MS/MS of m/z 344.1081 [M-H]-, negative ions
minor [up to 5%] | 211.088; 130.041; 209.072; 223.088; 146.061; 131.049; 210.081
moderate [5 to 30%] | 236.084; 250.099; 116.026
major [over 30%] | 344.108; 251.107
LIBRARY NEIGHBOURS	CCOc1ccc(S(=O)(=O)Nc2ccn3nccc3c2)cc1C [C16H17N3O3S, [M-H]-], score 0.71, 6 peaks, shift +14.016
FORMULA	C17H19N3O3S
FRAGMENTS	131.049 C9H7O-; 130.041 C7H4N3-
GROUPS	aniline nitrogen, sulfonamide, benzene ring, pyrazole
SMILES	CCOc1cc(C)c(S(=O)(=O)Nc2ccc3cn[nH]c3c2)cc1C
INSTRUMENT	Bruker timsTOF Pro 2
COLLISION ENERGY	20/40/60 eV combined
CCS	184.3
